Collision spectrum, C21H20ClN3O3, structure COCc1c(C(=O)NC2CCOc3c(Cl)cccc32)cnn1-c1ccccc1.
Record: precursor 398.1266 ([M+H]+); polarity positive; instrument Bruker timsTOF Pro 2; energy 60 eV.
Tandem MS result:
<peak_mz>77.0394 103.0550 128.0504 130.0661 131.0500 132.0577 139.0317 155.0612 157.0770 167.0267 183.0561</peak_mz>
<ab>0.14 0.79 0.29 0.33 0.16 0.32 0.67 0.27 0.27 0.29 1.00</ab>
